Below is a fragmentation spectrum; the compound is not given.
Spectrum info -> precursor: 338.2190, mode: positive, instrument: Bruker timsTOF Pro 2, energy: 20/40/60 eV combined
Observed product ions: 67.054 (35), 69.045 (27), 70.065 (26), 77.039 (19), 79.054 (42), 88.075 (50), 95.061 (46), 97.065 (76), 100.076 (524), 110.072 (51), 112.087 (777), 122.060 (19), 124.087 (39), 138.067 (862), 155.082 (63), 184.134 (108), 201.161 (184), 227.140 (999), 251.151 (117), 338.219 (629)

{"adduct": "[M+H]+", "neutral_mass": "337.2114", "precursor_ion": "C16H28N5O3+", "fragments": "227.140 C11H19N2O3+; 201.161 C10H21N2O2+; 138.067 C6H8N3O+; 112.087 C5H10N3+; 100.076 C5H10NO+", "formula": "C16H27N5O3", "rdbe": "6", "smiles": "N(C(=O)NCC(C1CCOC1)N1CCOCC1)c1cc(C)nn1C"}
